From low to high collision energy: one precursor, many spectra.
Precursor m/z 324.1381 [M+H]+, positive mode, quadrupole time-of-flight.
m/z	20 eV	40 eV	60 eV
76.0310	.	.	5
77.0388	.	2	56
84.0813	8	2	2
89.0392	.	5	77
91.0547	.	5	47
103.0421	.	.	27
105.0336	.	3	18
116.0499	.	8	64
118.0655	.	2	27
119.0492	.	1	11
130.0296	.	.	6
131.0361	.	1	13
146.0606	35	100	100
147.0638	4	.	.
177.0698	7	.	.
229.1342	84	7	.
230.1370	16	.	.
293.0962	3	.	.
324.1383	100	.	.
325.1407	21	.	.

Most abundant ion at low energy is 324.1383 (C15H22N3O3S+); at high energy it is 146.0606 (C9H8NO+).
{"formula": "C15H21N3O3S", "smiles": "CNS(=O)(=O)C1CCCN(Cc2ccc(C#N)c(OC)c2)C1"}
